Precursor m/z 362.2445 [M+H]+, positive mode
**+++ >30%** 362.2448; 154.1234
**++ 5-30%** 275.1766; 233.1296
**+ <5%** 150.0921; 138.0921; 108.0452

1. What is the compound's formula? C20H31N3O3
2. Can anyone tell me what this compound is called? 2-[1-(morpholin-4-yl)cyclopentyl]-N-{[6-(propan-2-yloxy)pyridin-3-yl]methyl}acetamide
3. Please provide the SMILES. C(=O)(CC1(N2CCOCC2)CCCC1)NCc1ccc(OC(C)C)nc1
4. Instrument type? Bruker timsTOF Pro 2
5. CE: 20 eV
6. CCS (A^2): 197.5
